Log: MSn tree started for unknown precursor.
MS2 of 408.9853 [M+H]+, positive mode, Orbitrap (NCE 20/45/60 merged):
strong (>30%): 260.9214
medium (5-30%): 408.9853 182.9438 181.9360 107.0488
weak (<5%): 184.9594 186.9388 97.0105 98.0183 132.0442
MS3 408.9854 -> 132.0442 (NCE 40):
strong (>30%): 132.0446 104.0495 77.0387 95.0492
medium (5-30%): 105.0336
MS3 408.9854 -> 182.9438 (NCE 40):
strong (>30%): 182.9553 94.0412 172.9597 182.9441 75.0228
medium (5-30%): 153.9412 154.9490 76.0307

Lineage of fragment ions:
C16H14BrN2O4S+ -(C8H8BrNO3S)-> C8H6NO+
C16H14BrN2O4S+ -(C9H10N2O3S)-> C7H4BrO+
formula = C16H13BrN2O4S
smiles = O=C1NCc2ccc(NC(=O)c3cc(S(C)(=O)=O)ccc3Br)cc21
